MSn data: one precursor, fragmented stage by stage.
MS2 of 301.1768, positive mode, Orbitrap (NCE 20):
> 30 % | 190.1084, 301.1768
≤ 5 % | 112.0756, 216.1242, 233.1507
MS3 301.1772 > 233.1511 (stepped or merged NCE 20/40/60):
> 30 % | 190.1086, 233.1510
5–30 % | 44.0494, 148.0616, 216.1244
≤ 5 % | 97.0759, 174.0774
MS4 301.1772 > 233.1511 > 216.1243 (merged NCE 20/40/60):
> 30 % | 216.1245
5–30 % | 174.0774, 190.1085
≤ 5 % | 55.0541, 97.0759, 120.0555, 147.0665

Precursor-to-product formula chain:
C15H21N6O+ -(C4H4O)-> C11H17N6+ -(H3N)-> C11H14N5+
{"adduct": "[M+H]+", "formula": "C15H20N6O", "smiles": "O=C(NCCn1ncc2c(N3CCCC3)ncnc21)C1CC1"}
